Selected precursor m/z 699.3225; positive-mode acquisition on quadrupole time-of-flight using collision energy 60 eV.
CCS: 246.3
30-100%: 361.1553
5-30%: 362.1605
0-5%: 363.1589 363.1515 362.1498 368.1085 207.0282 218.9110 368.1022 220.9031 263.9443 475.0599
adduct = [2M+Na]+
neutral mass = 338.1664
formula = C17H26N2O3S
fragments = 361.1553 C17H26N2NaO3S+
groups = amide, sulfonamide, benzene ring, piperidine
smiles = C(C1CCN(C(=O)CCc2ccc(C)cc2C)CC1)S(N)(=O)=O
